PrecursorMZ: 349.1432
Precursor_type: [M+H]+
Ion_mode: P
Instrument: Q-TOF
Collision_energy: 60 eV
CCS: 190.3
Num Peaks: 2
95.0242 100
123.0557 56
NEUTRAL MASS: 348.1353
FORMULA: C17H21ClN4O2
PRECURSOR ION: C17H22ClN4O2+
SMILES: CCn1cc(C(=O)Nc2ccc(CN3CCOCC3)c(Cl)c2)cn1
NAME: N-{3-chloro-4-[(morpholin-4-yl)methyl]phenyl}-1-ethyl-1H-pyrazole-4-carboxamide
